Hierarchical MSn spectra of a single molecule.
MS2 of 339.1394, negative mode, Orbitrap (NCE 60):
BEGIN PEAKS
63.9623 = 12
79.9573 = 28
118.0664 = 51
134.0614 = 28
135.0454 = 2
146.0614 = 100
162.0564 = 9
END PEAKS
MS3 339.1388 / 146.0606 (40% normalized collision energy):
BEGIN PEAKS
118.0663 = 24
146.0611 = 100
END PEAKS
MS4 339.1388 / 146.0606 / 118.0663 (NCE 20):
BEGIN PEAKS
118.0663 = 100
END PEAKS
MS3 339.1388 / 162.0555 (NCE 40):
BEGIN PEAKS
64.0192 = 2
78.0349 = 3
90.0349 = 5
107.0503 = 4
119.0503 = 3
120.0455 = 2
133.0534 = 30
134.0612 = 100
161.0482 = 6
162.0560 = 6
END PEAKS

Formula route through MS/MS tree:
C16H23N2O4S-, minus C7H15NO3S gives C9H8NO-, minus CO gives C8H8N-
C16H23N2O4S-, minus C7H15NO2S gives C9H8NO2-
1. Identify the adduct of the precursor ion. [M-H]-
2. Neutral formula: C16H24N2O4S
3. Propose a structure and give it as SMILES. N(c1cccc(CCC(=O)O)c1)S(=O)(=O)N(C)C1CCCCC1
4. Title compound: 3-(3-{[cyclohexyl(methyl)sulfamoyl]amino}phenyl)propanoic acid
